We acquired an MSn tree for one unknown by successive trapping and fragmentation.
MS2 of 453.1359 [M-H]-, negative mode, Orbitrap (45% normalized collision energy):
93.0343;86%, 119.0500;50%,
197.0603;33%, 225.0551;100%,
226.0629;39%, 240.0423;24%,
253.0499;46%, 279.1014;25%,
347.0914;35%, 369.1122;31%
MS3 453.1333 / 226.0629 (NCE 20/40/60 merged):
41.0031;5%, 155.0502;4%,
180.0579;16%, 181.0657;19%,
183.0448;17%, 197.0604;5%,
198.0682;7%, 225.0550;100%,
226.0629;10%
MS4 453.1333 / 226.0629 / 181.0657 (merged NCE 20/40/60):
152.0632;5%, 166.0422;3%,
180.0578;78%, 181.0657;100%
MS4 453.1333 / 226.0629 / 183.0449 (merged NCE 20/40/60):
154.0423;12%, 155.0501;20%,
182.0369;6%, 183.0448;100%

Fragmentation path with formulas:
C28H21O6-, minus C14H11O3 gives C14H10O3-, minus CHO2 gives C13H9O-
C28H21O6-, minus C14H11O3 gives C14H10O3-, minus C2H3O gives C12H7O2-
Q: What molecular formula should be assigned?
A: C28H22O6
Q: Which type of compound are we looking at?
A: Phenylpropanoids and polyketides > 2-arylbenzofuran flavonoids
Q: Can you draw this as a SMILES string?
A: Oc1ccc(C=Cc2cc(O)cc3c2C(c2cc(O)cc(O)c2)C(c2ccc(O)cc2)O3)cc1
Q: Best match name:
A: Epsilon-viniferin
